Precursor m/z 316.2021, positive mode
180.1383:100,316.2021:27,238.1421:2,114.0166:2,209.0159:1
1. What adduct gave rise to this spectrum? [M+H]+
2. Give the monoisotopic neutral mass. 315.1947
3. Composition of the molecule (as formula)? C18H25N3O2
4. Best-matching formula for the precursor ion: C18H26N3O2+
5. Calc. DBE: 8
6. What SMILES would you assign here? N#CC1CC2CC2N1C(=O)C(N)C12CC3CC(CC(O)(C3)C1)C2
7. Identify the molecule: Saxagliptin
8. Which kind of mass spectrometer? Orbitrap ID-X
9. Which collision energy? NCE 20
